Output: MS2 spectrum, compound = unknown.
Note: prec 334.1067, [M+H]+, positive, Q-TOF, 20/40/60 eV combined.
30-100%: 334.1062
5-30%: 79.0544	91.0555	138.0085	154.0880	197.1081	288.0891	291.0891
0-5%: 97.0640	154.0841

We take [M+H]+, so the intact neutral weighs 334.1067 - 1.0073 = 333.0994 Da.
Taking C15H16ClN5O2 from the 73 candidates at 10 ppm (+0.5 ppm error, RDBE 10).
Can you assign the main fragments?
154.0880 C8H12NO2+, loss of C7H5ClN4
97.0640 C6H9O+, loss of C9H8ClN5O
79.0544 C6H7+, loss of C9H10ClN5O2
All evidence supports C15H16ClN5O2 with the connectivity O=C(Cn1nnc(-c2ccc(Cl)cc2)n1)NC1CC2CCC1O2.
